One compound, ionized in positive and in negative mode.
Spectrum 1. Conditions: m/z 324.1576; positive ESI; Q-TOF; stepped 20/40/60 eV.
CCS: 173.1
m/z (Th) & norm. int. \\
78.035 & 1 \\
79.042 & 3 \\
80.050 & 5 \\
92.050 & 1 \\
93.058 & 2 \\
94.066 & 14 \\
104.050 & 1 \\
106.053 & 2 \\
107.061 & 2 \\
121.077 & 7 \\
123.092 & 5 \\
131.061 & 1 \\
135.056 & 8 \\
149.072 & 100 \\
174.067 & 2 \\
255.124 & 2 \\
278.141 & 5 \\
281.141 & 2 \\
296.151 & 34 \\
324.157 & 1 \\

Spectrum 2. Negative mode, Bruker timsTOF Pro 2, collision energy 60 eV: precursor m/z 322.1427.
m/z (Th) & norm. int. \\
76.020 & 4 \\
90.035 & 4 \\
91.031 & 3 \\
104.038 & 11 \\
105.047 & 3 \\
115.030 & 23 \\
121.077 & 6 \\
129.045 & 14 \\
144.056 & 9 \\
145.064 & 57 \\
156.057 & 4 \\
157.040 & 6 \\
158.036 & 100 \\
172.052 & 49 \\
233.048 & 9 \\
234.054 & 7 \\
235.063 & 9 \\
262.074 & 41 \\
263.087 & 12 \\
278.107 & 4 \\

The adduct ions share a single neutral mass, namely 323.1503 from 324.1576 as [M+H]+, 323.1500 from 322.1427 as [M-H]-.
MolecularFormula: C16H17N7O
Exercise: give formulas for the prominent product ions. from the [M-H]- precursor, 262.074 C14H8N5O-, 144.056 C8H6N3-, 129.045 C8H5N2-, 115.030 C7H3N2-, 104.038 C6H4N2-
Proposed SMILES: Cc1nnnn1-c1cccc(NC(=O)c2ccc(N(C)C)nc2)c1
